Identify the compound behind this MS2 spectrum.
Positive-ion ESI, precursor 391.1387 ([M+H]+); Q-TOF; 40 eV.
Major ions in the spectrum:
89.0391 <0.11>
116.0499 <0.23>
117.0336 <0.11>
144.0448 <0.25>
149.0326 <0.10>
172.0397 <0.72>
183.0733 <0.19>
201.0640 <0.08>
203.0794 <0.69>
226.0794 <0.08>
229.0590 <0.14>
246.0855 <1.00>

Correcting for [M+H]+, the parent compound comes out at 391.1387 - 1.0073 = 390.1314 Da.
Mass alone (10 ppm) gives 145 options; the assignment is C19H17F3N4O2, error +2.7 ppm, RDBE 12.
How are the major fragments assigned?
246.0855 C10H11F3N3O+, loss of C9H7NO
203.0794 C9H10F3N2+, loss of C10H8N2O2
172.0397 C10H6NO2+, loss of C9H12F3N3
144.0448 C9H6NO+, loss of C10H12F3N3O
116.0499 C8H6N+, loss of C11H12F3N3O2
Annotated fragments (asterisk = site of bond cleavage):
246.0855 *C(=O)N1CCCC(c2ncc(C(F)(F)F)[nH]2)C1
203.0794 *CCCC(C*)c1ncc(C(F)(F)F)[nH]1
172.0397 *C(=O)c1ocnc1-c1ccccc1
144.0448 *c1ocnc1-c1ccccc1
In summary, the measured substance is O=C(c1ocnc1-c1ccccc1)N1CCCC(c2ncc(C(F)(F)F)[nH]2)C1, of composition C19H17F3N4O2.
